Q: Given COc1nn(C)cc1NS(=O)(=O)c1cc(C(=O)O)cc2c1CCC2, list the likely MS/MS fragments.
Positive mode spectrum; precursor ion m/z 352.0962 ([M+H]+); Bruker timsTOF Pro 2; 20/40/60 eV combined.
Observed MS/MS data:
m/z 352.0962 = 42 (C15H18N3O5S+), 334.0855 = 35 (C15H16N3O4S+), 161.0606 = 3 (C10H9O2+), 143.0495 = 2 (C10H7O+), 127.0744 = 27, 126.0671 = 100 (C5H8N3O+), 115.0550 = 6 (C9H7+), 112.0517 = 4 (C4H6N3O+), 109.0642 = 3, 95.0245 = 14 (C4H3N2O+), 94.0407 = 4 (C4H4N3+), 86.0478 = 2.
